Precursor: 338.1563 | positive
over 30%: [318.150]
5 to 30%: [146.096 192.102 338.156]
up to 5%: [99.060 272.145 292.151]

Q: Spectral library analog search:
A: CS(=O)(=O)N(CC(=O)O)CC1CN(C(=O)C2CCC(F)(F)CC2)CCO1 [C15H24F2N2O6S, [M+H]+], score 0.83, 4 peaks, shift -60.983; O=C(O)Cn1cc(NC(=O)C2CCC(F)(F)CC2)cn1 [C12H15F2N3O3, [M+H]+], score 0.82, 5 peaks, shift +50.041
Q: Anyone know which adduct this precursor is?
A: [M+H]+
Q: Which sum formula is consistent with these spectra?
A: C18H21F2NO3
Q: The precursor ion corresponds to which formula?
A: C18H22F2NO3+
Q: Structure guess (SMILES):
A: O=C(C1CCC(F)(F)CC1)N1CCC(C(=O)O)(c2ccccc2)C1
Q: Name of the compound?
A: 1-(4,4-difluorocyclohexanecarbonyl)-3-phenylpyrrolidine-3-carboxylic acid
Q: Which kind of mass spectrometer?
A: Orbitrap ID-X
Q: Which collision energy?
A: NCE 20
